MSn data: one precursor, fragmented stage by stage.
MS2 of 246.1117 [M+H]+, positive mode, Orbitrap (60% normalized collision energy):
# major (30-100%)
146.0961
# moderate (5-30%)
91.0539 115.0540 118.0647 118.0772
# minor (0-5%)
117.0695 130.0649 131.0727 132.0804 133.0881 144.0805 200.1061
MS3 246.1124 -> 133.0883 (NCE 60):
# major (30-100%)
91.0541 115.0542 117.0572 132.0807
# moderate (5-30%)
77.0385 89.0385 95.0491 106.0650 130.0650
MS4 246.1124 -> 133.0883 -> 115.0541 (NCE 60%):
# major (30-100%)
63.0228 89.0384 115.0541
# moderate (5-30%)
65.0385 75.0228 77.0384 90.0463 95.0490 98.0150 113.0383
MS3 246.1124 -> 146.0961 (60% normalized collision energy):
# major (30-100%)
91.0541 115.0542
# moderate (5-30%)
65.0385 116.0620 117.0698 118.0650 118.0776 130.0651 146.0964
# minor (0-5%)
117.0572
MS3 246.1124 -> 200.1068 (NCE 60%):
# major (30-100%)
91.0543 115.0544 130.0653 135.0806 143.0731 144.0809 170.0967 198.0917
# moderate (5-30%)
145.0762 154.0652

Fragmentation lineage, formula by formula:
C14H16NO3+ -(C5H5O3)-> C9H11N+ -(H4N)-> C9H7+
C14H16NO3+ -(C4H4O3)-> C10H12N+
C14H16NO3+ -(CH2O2)-> C13H14NO+
Elemental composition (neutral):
C14H15NO3
Report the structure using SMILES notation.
C1C(C(=O)O)CC(=O)N1c1ccc2c(c1)CCC2
